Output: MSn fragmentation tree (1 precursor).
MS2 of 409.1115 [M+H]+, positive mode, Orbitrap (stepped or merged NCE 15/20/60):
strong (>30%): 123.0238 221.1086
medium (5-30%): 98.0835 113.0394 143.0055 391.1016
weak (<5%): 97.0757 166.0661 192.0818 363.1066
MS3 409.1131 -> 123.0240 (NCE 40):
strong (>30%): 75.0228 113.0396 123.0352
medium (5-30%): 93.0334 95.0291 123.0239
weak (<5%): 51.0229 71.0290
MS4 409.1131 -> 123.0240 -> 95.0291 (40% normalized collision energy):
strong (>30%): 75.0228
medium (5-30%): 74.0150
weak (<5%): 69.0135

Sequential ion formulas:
C20H20ClF2N2O3+ -(C13H16ClFN2O2)-> C7H4FO+ -(CO)-> C6H4F+
FORMULA	C20H19ClF2N2O3
SMILES	C1CN(C(=O)C(O)c2ccc(Cl)cc2F)CCCN1C(=O)c1ccc(F)cc1
